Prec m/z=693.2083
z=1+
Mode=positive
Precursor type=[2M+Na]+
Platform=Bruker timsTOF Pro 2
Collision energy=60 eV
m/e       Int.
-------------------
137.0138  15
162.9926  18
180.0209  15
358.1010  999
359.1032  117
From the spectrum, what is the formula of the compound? C16H18FN3O2S
Calc. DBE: 9
What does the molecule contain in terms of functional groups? urea, benzene ring, thiazole, aryl fluoride
Structural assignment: CC1(C)CC(NC(=O)NCc2cscn2)c2ccc(F)cc2O1
